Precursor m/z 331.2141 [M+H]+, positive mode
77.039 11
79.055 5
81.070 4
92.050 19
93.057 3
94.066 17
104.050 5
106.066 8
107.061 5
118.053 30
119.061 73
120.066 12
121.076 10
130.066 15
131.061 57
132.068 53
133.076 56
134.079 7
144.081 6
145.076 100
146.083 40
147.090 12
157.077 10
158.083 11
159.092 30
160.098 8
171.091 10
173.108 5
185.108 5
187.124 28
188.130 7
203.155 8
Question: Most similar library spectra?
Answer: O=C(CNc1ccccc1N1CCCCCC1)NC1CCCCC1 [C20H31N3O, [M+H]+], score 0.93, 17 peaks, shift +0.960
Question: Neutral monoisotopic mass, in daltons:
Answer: 330.2056
Question: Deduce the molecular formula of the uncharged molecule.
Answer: C18H26N4O2
Question: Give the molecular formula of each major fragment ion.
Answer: 145.076 C9H9N2+; 133.076 C8H9N2+; 132.068 C8H8N2+; 131.061 C8H7N2+; 119.061 C7H7N2+
Question: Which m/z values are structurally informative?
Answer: 77.039 = phenyl
Question: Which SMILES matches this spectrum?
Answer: COC(C)c1noc(CNc2ccccc2N2CCCCCC2)n1
Question: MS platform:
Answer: Bruker timsTOF Pro 2
Question: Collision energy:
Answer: 60 eV
Question: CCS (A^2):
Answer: 174.3
